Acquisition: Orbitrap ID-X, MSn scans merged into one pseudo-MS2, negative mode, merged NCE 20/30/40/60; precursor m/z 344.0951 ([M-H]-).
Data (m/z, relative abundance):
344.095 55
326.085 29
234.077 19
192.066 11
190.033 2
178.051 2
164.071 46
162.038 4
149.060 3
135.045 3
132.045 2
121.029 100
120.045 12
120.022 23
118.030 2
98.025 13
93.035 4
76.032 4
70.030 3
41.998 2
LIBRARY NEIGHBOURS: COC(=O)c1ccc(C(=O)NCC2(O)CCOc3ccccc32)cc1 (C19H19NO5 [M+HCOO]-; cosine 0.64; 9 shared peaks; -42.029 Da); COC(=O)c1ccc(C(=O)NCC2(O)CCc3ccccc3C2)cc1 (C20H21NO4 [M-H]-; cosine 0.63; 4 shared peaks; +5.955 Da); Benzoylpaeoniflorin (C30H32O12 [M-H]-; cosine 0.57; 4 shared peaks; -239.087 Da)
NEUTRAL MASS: 345.1035
CANDIDATE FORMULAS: C11H16FN7O3S (+1.3 ppm), C12H24ClNO6S (+3.2 ppm), C18H19NO4S (-3.2 ppm), C15H21Cl2N3O2 (+3.8 ppm), C9H18F6N3O2P (-4.9 ppm); 38 CHNOPSFCl formulas within 5 ppm
FORMULA: C18H19NO4S
FRAGMENTS: 326.085 C18H16NO3S-; 164.071 C9H10NO2-; 121.029 C7H5O2-
SMILES: COC(=O)c1ccc(C(=O)NCC2(O)CCCc3sccc32)cc1
